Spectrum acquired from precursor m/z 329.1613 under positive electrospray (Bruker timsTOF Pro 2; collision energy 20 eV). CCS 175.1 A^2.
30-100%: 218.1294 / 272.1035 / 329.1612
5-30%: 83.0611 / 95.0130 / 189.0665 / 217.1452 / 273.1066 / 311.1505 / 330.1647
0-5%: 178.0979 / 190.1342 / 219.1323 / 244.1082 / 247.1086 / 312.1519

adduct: [M+H]+
formula: C17H20N4O3
smiles: Cn1ccnc1C1C(NC(=O)c2ccoc2)CCC(=O)N1C1CC1
